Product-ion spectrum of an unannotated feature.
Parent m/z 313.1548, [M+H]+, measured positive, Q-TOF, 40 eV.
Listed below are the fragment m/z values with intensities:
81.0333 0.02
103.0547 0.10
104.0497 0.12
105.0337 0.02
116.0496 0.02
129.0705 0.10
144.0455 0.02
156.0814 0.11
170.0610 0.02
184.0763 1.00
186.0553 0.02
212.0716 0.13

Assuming [M+H]+, what neutral mass results? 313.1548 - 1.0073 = 312.1475 Da.
Mass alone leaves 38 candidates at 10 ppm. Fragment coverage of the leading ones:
C9H22FN6O3P +0.1 ppm, 83%
C18H20N2O3 +0.4 ppm, 98%
C11H17FN8O2 +5.4 ppm, 97%
C14H16N8O +9.0 ppm, 89%
Candidate C18H20N2O3 preferred (+0.4 ppm, RDBE 10); candidates such as C11H17FN8O2 achieve the same coverage only with more heteroatom kinds.
Top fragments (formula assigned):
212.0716 C13H10NO2+, loss of C5H11NO
184.0763 C12H10NO+, loss of C6H11NO2
156.0814 C11H10N+, loss of C7H11NO3
Substructures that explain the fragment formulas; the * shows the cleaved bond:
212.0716 *C(=O)c1nc(-c2ccccc2)oc1C1CC1
184.0763 *c1nc(-c2ccccc2)oc1C1CC1
The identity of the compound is O=C(c1nc(-c2ccccc2)oc1C1CC1)N1CCC(O)CC1, formula C18H20N2O3.
